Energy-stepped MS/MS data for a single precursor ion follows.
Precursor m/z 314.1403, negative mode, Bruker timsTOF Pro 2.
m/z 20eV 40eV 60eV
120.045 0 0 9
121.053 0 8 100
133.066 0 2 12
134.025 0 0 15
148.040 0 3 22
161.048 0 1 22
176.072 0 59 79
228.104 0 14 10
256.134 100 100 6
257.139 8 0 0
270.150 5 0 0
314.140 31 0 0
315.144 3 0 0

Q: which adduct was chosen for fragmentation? [M-H]-. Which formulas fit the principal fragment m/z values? 256.134 C16H18NO2-; 228.104 C14H14NO2-; 176.072 C10H10NO2-; 161.048 C9H7NO2-; 148.040 C8H6NO2-; 134.025 C7H4NO2-; 133.066 C9H9O-. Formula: C18H21NO4. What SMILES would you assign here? Cc1cc(OCC(=O)O)ccc1NC(=O)C1CC2C=CC1CC2.
